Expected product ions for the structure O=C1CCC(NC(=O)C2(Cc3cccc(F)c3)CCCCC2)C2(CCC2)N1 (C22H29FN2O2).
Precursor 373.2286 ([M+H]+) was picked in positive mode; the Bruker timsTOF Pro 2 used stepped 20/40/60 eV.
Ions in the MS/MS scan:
Tall, 30-100% at m/z 109.045 [C7H6F+], 191.123 [C13H16F+], 373.229 [C22H30FN2O2+].
Medium, 5-30% at m/z 95.086 [C7H11+], 123.061 [C8H8F+], 135.061 [C9H8F+], 138.092 [C8H12NO+], 155.118 [C8H15N2O+].
Short, 0-5% at m/z 81.070 [C6H9+], 83.029, 103.054 [C8H7+], 149.076 [C10H10F+].
